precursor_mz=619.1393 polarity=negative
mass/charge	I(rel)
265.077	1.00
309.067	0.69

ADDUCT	[2M-H]-
FORMULA	C12H14N4O4S
RDBE	8
SMILES	Cc1cc(S(=O)(=O)NCc2nncn2C)ccc1C(=O)O
INSTRUMENT	Bruker timsTOF Pro 2
COLLISION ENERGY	40 eV
CCS	228.8
